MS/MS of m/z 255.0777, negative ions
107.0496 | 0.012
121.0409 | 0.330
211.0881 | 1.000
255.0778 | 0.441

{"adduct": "[M-H]-", "formula": "C14H12N2O3", "groups": "carboxylic acid; amide; benzene ring; pyridine", "smiles": "O=C(O)c1cccc(CNC(=O)c2ccccn2)c1", "instrument": "Bruker timsTOF Pro 2", "collision_energy": "stepped 20/40/60 eV", "ccs": "171.4"}
